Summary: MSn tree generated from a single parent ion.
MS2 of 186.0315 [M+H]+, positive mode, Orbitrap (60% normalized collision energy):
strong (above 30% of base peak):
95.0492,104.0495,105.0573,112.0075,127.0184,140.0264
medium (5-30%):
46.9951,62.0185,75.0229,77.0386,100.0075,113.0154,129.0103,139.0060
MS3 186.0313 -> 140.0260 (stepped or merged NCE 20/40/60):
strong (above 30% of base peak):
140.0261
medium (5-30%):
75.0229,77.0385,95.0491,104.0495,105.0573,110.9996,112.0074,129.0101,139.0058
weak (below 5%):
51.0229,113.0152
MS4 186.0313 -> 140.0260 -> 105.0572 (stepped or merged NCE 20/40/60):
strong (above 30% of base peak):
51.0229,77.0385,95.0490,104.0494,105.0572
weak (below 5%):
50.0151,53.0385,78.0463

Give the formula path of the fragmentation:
C8H9ClNO2+ -(CH2O2)-> C7H7ClN+ -(Cl)-> C7H7N+
FORMULA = C8H8ClNO2
SMILES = Clc1ccc(NCC(=O)O)cc1
